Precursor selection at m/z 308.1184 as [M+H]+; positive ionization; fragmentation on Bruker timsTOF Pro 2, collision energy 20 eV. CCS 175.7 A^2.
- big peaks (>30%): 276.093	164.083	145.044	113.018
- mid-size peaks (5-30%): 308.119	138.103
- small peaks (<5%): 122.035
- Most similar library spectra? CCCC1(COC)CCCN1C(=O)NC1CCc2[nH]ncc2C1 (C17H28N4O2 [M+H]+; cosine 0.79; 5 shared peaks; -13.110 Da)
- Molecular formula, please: C13H17N5O2S
- Fragment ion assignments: 276.093 C12H14N5OS+; 164.083 C8H10N3O+; 145.044 C5H9N2OS+; 138.103 C7H12N3+; 122.035 C5H4N3O+; 113.018 C4H5N2S+
- Does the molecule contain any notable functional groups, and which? methoxy; urea; pyrazole; thiazole
- Canonical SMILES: COCc1csc(NC(=O)Nc2cc(C3CC3C)n[nH]2)n1
- Identify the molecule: 3-[4-(methoxymethyl)-1,3-thiazol-2-yl]-1-[3-(2-methylcyclopropyl)-1H-pyrazol-5-yl]urea
